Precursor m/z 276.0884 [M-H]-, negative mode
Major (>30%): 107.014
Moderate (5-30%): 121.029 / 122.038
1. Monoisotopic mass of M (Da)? 277.0950
2. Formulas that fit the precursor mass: C6H17ClFN5O4 (+1.3 ppm), C14H15NO5 (+2.4 ppm), C8H16N5O4P (+6.1 ppm), C11H19NO5S (-9.8 ppm); 23 CHNOPSFCl formulas within 10 ppm
3. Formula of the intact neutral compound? C14H15NO5
4. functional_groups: carboxylic acid; methoxy; benzene ring
5. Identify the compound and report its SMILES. COc1cc(C(=O)O)ccc1OCc1nc(C)c(C)o1
6. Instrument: Bruker timsTOF Pro 2
7. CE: 40 eV
8. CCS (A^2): 175.5
